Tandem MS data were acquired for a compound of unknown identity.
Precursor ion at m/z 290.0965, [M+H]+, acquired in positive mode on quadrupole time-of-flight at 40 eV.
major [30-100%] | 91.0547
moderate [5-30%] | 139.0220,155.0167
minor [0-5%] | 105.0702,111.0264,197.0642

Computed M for [M+H]+: 290.0965 - 1.0073 = 289.0892
Elemental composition C14H15N3O2S (+2.5 ppm, RDBE 9), picked from 38 formulas within 10 ppm.
My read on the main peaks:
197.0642 C10H13O2S+, loss of C4H3N3
155.0167 C7H7O2S+, loss of C7H9N3
139.0220 C7H7OS+, loss of C7H9N3O
91.0547 C7H7+, loss of C7H9N3O2S
Portions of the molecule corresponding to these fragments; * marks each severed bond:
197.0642 *CCCS(=O)(=O)c1cccc(C)c1
155.0167 *S(=O)(=O)c1cccc(C)c1
91.0547 *c1cccc(C)c1
Answer: C14H15N3O2S, Cc1cccc(S(=O)(=O)CCCn2ccnc2C#N)c1
